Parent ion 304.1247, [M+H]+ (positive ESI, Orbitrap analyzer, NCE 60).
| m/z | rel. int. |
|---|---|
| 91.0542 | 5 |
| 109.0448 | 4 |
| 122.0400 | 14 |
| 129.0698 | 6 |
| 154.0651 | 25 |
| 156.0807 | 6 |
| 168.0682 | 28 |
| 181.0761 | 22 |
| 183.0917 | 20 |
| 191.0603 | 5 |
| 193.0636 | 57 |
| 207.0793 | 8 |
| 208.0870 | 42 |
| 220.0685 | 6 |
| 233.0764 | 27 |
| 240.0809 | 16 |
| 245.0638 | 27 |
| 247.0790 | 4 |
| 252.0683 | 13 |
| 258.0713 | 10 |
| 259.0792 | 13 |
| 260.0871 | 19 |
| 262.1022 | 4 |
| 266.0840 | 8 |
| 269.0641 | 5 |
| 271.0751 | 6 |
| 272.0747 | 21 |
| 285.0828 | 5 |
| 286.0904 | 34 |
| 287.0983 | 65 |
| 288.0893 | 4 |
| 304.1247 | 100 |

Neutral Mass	303.1172
Candidate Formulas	C19H14FN3 (+0.8 ppm), C12H22N3O2PS (+1.3 ppm), C16H15F2N3O (-3.0 ppm); 18 CHNOPSFCl formulas within 5 ppm
Formula	C19H14FN3
Fragments	287.0983 C19H12FN2+; 286.0904 C19H11FN2+; 272.0747 C18H9FN2+; 245.0638 C17H8FN+; 208.0870 C13H10N3+; 193.0636 C12H7N3+; 181.0761 C12H9N2+; 168.0682 C11H8N2+
Groups	nitrile; benzene ring; pyridine; aryl fluoride
Smiles	Cc1ccc(-c2cc(-c3ccc(F)cc3)nc(N)c2C#N)cc1
